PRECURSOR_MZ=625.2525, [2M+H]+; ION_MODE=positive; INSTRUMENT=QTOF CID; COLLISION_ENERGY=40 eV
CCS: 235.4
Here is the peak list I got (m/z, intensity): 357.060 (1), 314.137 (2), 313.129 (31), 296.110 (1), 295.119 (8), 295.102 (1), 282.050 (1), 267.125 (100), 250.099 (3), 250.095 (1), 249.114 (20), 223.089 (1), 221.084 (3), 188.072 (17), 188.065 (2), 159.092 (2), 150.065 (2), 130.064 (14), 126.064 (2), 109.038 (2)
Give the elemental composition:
C16H16N4O3
Which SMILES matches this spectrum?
Cc1cc(C(=O)NC(Cc2c[nH]c3ccccc23)C(=O)O)n[nH]1
